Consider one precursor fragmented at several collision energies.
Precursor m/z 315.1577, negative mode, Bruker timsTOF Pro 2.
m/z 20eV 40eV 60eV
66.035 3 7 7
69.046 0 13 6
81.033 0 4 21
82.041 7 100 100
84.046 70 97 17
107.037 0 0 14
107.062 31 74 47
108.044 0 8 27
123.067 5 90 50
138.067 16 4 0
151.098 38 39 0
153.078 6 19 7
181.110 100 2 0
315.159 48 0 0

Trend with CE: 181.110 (C8H13N4O-) dominant early, 82.041 (C3H4N3-) dominant late.
{"adduct": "[M-H]-", "fragments": "181.110 C8H13N4O-, 153.078 C6H9N4O-, 151.098 C7H11N4-, 138.067 C6H8N3O-, 123.067 C5H7N4-, 107.062 C6H7N2-, 84.046 C4H6NO-, 82.041 C3H4N3-", "formula": "C15H20N6O2", "smiles": "CCn1cnnc1C1CN(C(=O)Nc2ccc(C)nc2)CCO1", "name": "2-(4-ethyl-4H-1,2,4-triazol-3-yl)-N-(6-methylpyridin-3-yl)morpholine-4-carboxamide"}
